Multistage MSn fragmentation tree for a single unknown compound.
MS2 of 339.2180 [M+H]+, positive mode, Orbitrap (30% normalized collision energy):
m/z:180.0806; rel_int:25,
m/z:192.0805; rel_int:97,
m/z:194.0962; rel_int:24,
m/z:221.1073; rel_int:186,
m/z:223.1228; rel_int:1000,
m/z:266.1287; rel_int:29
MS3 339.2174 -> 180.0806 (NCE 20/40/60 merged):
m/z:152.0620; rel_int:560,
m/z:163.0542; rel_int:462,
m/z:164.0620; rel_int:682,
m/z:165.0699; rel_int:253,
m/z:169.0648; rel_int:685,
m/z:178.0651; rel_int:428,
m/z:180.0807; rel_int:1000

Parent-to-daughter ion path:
C20H27N4O+ -(C7H17N3O)-> C13H10N+
FORMULA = C20H26N4O
CLASS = Indoloquinolines
NAME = Lisuride
SMILES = CCN(CC)C(=O)NC1C=C2c3cccc4[nH]cc(c34)CC2N(C)C1
